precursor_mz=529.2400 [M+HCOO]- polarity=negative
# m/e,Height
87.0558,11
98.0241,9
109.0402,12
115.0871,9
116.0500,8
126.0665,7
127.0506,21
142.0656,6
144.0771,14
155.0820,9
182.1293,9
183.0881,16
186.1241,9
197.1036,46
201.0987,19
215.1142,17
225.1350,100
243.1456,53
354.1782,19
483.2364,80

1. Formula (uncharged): C24H32N6O5
2. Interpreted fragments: 483.2364 C24H31N6O5-; 354.1782 C15H24N5O5-; 116.0500 C8H6N-
3. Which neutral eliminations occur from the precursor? CH2O2 (formic acid from the adduct) to 483.2364
4. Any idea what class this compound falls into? Carboxylic acids and derivatives
5. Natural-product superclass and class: Amino acids and Peptides; Oligopeptides; Cyclic peptides
6. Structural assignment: CC1NC(=O)C(Cc2c[nH]c3ccccc23)NC(=O)C(C)NC(=O)C(C(C)C)NC(=O)CNC1=O
7. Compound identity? Segetalin b
8. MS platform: Orbitrap ID-X
9. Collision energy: stepped or merged NCE 15/20/60
